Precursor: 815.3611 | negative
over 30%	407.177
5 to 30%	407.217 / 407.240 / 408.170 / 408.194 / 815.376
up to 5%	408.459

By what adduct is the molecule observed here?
[2M-H]-
Theoretical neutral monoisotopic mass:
408.1831
Composition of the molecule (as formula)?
C19H28N4O4S
Instrument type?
Bruker timsTOF Pro 2
CE:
20 eV
Collision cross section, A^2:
276.7
